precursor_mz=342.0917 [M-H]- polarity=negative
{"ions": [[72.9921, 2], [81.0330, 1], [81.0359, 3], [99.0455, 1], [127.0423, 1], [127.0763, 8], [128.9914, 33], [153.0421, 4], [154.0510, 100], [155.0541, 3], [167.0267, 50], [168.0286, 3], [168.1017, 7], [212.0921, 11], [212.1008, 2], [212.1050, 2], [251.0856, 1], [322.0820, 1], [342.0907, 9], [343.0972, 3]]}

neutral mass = 343.0987
formula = C16H19ClFNO4
groups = carboxylic acid, amide, benzene ring, aryl fluoride, aryl chloride
smiles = CC1CC(C(=O)NC(C)(C)c2cccc(Cl)c2F)OC1C(=O)O
instrument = Bruker timsTOF Pro 2
collision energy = 40 eV
ccs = 178.3
